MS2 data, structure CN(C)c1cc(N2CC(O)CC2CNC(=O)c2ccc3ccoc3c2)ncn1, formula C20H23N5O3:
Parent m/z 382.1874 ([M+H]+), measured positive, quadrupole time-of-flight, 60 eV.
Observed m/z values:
1) 89.039 <23> "C7H5+"
2) 95.061 <13> "C5H7N2+"
3) 109.064 <7>
4) 117.034 <57> "C8H5O+"
5) 123.077 <12>
6) 138.090 <4>
7) 139.098 <6> "C6H11N4+"
8) 145.029 <100> "C9H5O2+"
9) 151.098 <7> "C7H11N4+"
10) 163.098 <13> "C8H11N4+"
11) 177.114 <5> "C9H13N4+"
12) 181.109 <10> "C8H13N4O+"
13) 203.130 <17> "C11H15N4+"
14) 221.141 <20> "C11H17N4O+"
